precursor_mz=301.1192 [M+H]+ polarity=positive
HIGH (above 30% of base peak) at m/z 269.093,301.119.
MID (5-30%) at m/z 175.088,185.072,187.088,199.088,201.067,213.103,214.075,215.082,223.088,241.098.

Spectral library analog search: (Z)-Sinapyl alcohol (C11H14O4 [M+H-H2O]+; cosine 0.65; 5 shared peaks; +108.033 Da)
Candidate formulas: C9H22ClN4O3P (+0.4 ppm), C14H21O5P (-2.5 ppm), C16H16N2O4 (+3.1 ppm), C12H22ClFO5 (-6.9 ppm); 43 CHNOPSFCl formulas within 10 ppm
Formula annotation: C16H16N2O4
Annotated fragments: 269.093 C15H13N2O3+, 241.098 C14H13N2O2+, 215.082 C12H11N2O2+, 214.075 C12H10N2O2+, 175.088 C10H11N2O+
Best-matching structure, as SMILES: COC(=O)C1CC1C(=O)Nc1cccc2c(=O)n(C)ccc12
Instrument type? Bruker timsTOF Pro 2
Which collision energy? stepped 20/40/60 eV
CCS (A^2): 176.6
